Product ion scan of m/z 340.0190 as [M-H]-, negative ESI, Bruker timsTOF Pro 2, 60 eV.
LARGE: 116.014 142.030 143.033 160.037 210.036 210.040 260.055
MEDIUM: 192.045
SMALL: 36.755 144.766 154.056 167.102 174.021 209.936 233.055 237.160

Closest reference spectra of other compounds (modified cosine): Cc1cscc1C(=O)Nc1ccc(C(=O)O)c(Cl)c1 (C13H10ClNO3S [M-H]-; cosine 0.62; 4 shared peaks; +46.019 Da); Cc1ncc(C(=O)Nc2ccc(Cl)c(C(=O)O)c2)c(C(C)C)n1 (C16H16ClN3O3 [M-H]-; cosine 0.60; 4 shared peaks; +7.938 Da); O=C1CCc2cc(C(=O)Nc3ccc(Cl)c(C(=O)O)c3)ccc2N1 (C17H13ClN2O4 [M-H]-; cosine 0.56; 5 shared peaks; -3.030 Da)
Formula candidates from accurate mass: C15H10ClF2NO4 (-1.1 ppm), C10H8ClN7O5 (-3.7 ppm), C21H5F2NO2 (-7.5 ppm), C13H12ClN3O4S (+7.5 ppm); 117 CHNOPSFCl formulas within 10 ppm
Which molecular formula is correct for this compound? C15H10ClF2NO4
Which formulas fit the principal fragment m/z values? 260.055 C14H8F2NO2-; 192.045 C13H6NO-; 143.033 C7H5F2O-; 116.014 C7H2NO-
Rings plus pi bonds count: 10
Structure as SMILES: O=C(Nc1ccc(Cl)c(C(=O)O)c1)c1cccc(OC(F)F)c1
Assigned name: 2-chloro-5-[3-(difluoromethoxy)benzamido]benzoic acid
